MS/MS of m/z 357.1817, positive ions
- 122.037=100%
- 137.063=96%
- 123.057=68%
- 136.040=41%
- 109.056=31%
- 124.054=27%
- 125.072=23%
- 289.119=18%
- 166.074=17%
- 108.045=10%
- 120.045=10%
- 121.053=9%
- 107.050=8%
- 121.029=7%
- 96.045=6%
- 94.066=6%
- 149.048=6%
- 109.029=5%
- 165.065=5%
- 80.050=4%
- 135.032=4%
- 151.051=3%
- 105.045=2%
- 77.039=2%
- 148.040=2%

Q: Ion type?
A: [M+H]+
Q: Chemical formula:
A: C20H24N2O4
Q: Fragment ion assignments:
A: 136.040 C7H6NO2+, 123.057 C6H7N2O+, 122.037 C7H6O2+
Q: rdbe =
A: 10
Q: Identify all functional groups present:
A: amide; methoxy; benzene ring; pyridine
Q: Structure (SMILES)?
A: c1(OC2CCCC2)cc(CNC(=O)COc2ccccc2OC)ccn1
Q: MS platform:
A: Bruker timsTOF Pro 2
Q: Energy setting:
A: 40 eV
Q: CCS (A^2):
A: 185.5
